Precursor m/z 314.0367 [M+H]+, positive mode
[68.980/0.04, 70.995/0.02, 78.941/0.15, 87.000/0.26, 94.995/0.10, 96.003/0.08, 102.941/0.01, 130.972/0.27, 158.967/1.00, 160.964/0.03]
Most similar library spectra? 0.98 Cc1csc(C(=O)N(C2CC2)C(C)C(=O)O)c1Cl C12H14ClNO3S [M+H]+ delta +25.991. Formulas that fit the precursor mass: C6H15F3N3O2PS2 (-0.4 ppm), C12H12ClN3O3S (+2.0 ppm), C9H7F4N3O5 (-8.8 ppm); 75 CHNOPSFCl formulas within 10 ppm. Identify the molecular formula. C12H12ClN3O3S. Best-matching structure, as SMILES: Cc1csc(C(=O)N2CCOCC2c2ncon2)c1Cl. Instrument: Bruker timsTOF Pro 2. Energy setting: 60 eV. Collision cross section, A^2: 162.1.
